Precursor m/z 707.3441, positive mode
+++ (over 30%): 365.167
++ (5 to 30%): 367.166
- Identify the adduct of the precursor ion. [2M+Na]+
- Exact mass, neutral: 342.1766
- Empirical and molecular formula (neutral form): C20H26N2OS
- Calc. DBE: 9
- Instrument: Bruker timsTOF Pro 2
- Energy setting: 60 eV
- Collision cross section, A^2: 260.0
